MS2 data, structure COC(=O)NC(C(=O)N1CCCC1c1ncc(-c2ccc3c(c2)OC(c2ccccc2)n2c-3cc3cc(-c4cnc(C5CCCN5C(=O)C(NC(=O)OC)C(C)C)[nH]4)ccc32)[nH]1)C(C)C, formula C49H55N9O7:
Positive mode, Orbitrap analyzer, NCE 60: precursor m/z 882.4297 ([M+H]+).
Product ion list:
m/z,relative abundance,Ion
70.0647,1.00,C4H8N+
87.0800,0.19,
98.0597,0.47,
130.0858,0.47,C6H12NO2+
482.1973,0.43,
